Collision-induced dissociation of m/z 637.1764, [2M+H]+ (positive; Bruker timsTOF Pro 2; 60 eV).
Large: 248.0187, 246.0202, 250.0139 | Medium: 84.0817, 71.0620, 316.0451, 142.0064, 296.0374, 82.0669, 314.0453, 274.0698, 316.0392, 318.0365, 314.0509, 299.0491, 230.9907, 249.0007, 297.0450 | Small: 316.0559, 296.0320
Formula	C13H16F2N2O3S
Fragments	248.0187 C9H8F2NO3S+; 84.0817 C5H10N+; 82.0669 C5H8N+; 71.0620 C3H7N2+
Smiles	O=C1NCCCCC1NS(=O)(=O)c1cc(F)c(C)cc1F
